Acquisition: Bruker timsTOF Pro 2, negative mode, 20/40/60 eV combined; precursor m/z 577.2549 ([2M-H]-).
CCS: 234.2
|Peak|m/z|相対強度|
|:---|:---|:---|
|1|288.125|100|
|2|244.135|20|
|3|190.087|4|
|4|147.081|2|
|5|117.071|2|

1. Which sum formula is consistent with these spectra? C16H19NO4
2. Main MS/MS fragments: 288.125 C16H18NO4-, 244.135 C15H18NO2-, 190.087 C11H12NO2-
3. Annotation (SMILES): c1(OC)cccc(C2CC2C(=O)N2CCC(C(=O)O)C2)c1
4. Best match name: 1-[2-(3-methoxyphenyl)cyclopropanecarbonyl]pyrrolidine-3-carboxylic acid
